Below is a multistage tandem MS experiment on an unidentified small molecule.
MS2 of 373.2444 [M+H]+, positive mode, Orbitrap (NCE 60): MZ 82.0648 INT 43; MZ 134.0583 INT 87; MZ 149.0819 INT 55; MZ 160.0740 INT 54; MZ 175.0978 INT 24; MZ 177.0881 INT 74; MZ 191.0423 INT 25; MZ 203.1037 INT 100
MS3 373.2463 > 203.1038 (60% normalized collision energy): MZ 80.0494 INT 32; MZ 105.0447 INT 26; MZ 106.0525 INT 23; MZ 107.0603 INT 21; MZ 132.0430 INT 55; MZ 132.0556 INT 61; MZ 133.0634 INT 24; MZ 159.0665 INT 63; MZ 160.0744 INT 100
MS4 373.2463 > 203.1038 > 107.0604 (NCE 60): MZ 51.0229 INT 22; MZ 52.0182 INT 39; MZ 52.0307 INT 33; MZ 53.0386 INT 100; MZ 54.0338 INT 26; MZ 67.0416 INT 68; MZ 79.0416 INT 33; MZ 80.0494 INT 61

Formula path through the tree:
C18H29N8O+ -(C9H18N2O)-> C9H11N6+ -(C3H4N4)-> C6H7N2+
Formula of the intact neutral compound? C18H28N8O
Proposed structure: CC1CCC(NC(=O)CN2CCN(c3ncnc4c3nnn4C)CC2)CC1
